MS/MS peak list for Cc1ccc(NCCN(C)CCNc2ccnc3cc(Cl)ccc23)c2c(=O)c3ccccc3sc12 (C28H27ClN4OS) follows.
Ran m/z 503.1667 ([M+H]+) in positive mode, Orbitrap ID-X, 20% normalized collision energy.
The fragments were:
{"productMz": [205.052,262.110,268.080,325.137,383.083,503.166], "y": [142,542,99,314,63,1000], "assignment": ["C11H10ClN2+","C14H17ClN3+","C16H14NOS+","C19H21N2OS+","","C28H28ClN4OS+"]}
